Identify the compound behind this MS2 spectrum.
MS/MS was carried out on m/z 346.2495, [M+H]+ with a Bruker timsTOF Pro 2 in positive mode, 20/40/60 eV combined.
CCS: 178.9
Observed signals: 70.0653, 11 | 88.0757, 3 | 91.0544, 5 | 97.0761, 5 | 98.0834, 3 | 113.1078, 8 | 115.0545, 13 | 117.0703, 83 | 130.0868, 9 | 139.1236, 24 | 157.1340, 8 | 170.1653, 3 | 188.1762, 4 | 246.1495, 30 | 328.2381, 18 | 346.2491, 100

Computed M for [M+H]+: 346.2495 - 1.0073 = 345.2422
10 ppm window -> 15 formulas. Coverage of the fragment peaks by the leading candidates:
C20H31N3O2 +1.7 ppm, 91%
C15H32ClN7 +4.2 ppm, 36%
C13H28FN9O +6.2 ppm, 40%
C16H27N9 +9.5 ppm, 67%
C25H31N -9.9 ppm, 49%
For C20H31N3O2, m/z 246.1495 corresponds to C15H20NO2+; C16H27N9 offers no such fragment.
Chosen: C20H31N3O2. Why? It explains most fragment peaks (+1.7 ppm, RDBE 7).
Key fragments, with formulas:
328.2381 C20H30N3O+, loss of water (H2O)
246.1495 C15H20NO2+, loss of C5H12N2
139.1236 C8H15N2+, loss of C12H17NO2
117.0703 C9H9+, loss of C11H23N3O2
115.0545 C9H7+, loss of C11H25N3O2
Fragment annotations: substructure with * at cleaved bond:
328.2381 *C(CN1CCN(C)CC1)CN(C)C(=O)CC1CCc2ccccc21
246.1495 *CC(O)CN(C)C(=O)CC1CCc2ccccc21
139.1236 *CC(*)CN1CCN(C)CC1
117.0703 *C1CCc2ccccc21
Our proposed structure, CN1CCN(CC(O)CN(C)C(=O)CC2CCc3ccccc32)CC1, matches the formula C20H31N3O2.
